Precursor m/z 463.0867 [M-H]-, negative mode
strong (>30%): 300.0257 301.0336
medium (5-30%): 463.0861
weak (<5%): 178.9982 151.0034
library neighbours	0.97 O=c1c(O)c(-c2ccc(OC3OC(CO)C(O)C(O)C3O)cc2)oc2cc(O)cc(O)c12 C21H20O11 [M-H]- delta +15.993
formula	C21H20O12
precursor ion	C21H19O12-
fragments	301.0336 C15H9O7-, 300.0257 C15H8O7-
neutral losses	C6H10O5 (an anhydrohexose) to 301.0336
diagnostic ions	151.0034 = flavonoid A-ring RDA ion (1,3A-)
rdbe	12
np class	Shikimates and Phenylpropanoids / Flavonoids
smiles	O=c1c(OC2OC(CO)C(O)C(O)C2O)c(-c2ccc(O)c(O)c2)oc2cc(O)cc(O)c12
reported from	Hypericum perforatum, Malus pumila, Malus domestica, among others
instrument	Orbitrap ID-X
collision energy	NCE 30
